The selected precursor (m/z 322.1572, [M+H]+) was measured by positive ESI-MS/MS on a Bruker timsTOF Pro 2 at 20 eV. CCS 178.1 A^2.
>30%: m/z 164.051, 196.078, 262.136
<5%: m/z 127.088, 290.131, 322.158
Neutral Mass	321.1489
Formula	C16H20FN3O3
Rdbe	8
Groups	ester; methoxy; aniline nitrogen; benzene ring; aryl fluoride
Name	methyl 3-{[(5-tert-butyl-1,3,4-oxadiazol-2-yl)methyl]amino}-5-fluoro-4-methylbenzoate
Smiles	COC(=O)c1cc(F)c(C)c(NCc2nnc(C(C)(C)C)o2)c1
